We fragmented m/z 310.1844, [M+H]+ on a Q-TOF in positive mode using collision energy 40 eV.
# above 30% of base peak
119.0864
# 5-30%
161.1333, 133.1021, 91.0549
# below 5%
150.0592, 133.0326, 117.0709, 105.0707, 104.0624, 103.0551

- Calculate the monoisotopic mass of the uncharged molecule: 309.1763
- Annotate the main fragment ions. 133.1021 C10H13+; 119.0864 C9H11+; 91.0549 C7H7+
- Indicative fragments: 91.0549 = benzyl/tropylium
- What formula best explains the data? C17H27NO2S
- Any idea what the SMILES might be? CCc1ccc(C(C)(C)CNC2CCCS(=O)(=O)C2)cc1
